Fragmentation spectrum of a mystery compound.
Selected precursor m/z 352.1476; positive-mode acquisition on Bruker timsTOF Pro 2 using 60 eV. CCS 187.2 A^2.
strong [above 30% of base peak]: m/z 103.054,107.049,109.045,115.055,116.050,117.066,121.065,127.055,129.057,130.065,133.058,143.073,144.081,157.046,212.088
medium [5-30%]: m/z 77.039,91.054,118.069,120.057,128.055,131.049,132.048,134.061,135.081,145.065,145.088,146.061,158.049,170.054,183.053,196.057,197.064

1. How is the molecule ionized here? [M+H]+
2. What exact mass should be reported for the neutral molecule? 351.1394
3. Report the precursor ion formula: C17H20F2N3O3+
4. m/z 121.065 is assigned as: C8H9O+
5. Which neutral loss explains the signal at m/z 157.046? C9H13N3O2
6. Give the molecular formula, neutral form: C17H19F2N3O3
7. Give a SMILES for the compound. FC(F)Oc1cccc(C2CN(Cc3nc(C4CC4)no3)CCO2)c1
